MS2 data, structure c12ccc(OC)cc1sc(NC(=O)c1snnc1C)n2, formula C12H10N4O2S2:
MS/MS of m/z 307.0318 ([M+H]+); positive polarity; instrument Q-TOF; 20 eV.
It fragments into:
{"msms": [[101.0170, 421, "C3H5N2S+"], [207.0230, 1000, "C9H7N2O2S+"], [209.0196, 67], [221.0385, 53], [251.0308, 38], [279.0252, 57], [307.0320, 168, "C12H11N4O2S2+"]]}
Ion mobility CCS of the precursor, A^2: 168.2
